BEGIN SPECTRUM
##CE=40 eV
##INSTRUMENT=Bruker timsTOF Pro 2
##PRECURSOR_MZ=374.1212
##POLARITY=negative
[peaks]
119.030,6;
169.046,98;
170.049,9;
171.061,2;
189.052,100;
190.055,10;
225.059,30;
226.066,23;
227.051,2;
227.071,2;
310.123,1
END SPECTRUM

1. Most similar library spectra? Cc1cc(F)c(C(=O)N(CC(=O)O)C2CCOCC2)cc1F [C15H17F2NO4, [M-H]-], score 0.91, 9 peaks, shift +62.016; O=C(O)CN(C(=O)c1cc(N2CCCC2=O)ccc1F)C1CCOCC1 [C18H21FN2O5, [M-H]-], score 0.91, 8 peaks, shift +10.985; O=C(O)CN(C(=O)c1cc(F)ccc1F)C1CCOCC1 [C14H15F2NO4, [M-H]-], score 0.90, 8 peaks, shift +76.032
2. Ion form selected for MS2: [M-H]-
3. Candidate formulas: C20H19F2NO4 (+0.7 ppm), C13H26ClNO9 (-3.0 ppm), C15H22FN3O5S (+5.5 ppm), C18H16F3N5O (-5.9 ppm), C13H24F3N3O2S2 (+6.1 ppm); 95 CHNOPSFCl formulas within 10 ppm
4. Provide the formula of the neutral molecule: C20H19F2NO4
5. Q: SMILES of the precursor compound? O=C(O)CN(C(=O)c1ccc(-c2ccc(F)cc2)cc1F)C1CCOCC1
6. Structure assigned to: 2-(1-{3,4'-difluoro-[1,1'-biphenyl]-4-yl}-N-(oxan-4-yl)formamido)acetic acid
